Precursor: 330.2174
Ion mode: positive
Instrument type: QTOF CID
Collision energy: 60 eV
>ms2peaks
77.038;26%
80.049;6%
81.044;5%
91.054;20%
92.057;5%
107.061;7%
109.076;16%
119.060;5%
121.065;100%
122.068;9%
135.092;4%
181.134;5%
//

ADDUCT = [M+H]+
FORMULA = C19H27N3O2
SMILES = n1cc(C2OCCCC2CNCc2cccc(CO)c2)cn1CC
NAME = {3-[({[(2R,3S)-2-(1-ethyl-1H-pyrazol-4-yl)oxan-3-yl]methyl}amino)methyl]phenyl}methanol
